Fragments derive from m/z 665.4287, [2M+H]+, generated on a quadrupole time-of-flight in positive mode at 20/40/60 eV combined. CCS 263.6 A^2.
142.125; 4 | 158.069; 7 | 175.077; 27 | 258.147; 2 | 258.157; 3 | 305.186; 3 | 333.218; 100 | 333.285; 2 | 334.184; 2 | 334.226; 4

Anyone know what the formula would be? C19H28N2O3
Composition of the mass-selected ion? C38H57N4O6+
Note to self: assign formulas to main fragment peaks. 333.218 C19H29N2O3+; 175.077 C11H11O2+
Assigned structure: CC1C(N(C)CCO)CCN1C(=O)c1cccc(C2CCOC2)c1
